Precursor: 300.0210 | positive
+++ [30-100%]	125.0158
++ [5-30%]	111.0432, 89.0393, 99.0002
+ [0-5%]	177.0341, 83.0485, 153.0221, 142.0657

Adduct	[M+H]+
Formula	C11H10ClN3O3S
Precursor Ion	C11H11ClN3O3S+
Rdbe	8
Groups	sulfonamide, benzene ring, aryl chloride
Smiles	c1c(Cl)ccc(S(=O)(=O)Nc2ccc(O)nn2)c1C
Instrument	Bruker timsTOF Pro 2
Collision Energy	40 eV
Ccs	164.2
